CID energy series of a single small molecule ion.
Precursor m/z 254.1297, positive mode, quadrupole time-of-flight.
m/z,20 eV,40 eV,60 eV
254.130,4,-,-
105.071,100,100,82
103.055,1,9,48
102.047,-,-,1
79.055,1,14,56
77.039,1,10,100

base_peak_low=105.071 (C8H9+); base_peak_high=77.039 (C6H5+)
ADDUCT: [M+H]+
FRAGMENTS: 105.071 C8H9+; 103.055 C8H7+; 79.055 C6H7+; 77.039 C6H5+
FORMULA: C15H15N3O
NAME: 5-{[(4-methylphenyl)methyl]amino}-2-(prop-1-en-2-yl)-1,3-oxazole-4-carbonitrile
SMILES: C=C(C)c1nc(C#N)c(NCc2ccc(C)cc2)o1
